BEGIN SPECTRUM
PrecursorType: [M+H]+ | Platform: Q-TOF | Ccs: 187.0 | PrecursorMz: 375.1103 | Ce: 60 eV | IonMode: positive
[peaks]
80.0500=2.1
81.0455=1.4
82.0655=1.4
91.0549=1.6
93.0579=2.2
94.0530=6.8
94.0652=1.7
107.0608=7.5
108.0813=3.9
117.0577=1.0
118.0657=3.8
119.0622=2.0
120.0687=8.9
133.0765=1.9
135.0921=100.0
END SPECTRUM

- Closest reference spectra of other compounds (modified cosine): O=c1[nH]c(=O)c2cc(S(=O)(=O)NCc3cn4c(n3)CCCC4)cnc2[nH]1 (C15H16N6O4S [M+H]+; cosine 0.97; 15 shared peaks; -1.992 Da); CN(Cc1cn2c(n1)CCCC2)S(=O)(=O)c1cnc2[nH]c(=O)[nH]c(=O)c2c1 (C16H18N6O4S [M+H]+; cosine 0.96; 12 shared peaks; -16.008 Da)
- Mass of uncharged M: 374.1024
- Which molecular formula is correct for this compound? C15H17F3N4O2S
- MS2 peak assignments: 135.0921 C8H11N2+, 120.0687 C7H8N2+, 107.0608 C6H7N2+
- Predicted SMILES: CN(Cc1cn2c(n1)CCCC2)S(=O)(=O)c1ccc(C(F)(F)F)nc1
